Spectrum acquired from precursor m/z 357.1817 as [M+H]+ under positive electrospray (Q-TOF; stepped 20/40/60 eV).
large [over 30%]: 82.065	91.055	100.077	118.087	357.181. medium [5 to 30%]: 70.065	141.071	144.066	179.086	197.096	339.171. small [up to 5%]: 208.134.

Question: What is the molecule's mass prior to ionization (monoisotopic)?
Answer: 356.1736
Question: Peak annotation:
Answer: 339.171 C20H23N2O3+, 197.096 C14H13O+, 144.066 C6H10NO3+, 118.087 C5H12NO2+, 100.077 C5H10NO+, 91.055 C7H7+, 82.065 C5H8N+, 70.065 C4H8N+
Question: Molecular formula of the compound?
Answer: C20H24N2O4
Question: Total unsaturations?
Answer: 10
Question: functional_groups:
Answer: alcohol, urea, benzene ring, pyrrolidine
Question: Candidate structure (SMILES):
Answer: O=C(NCc1cccc(OCc2ccccc2)c1)N1CCC(O)(CO)C1
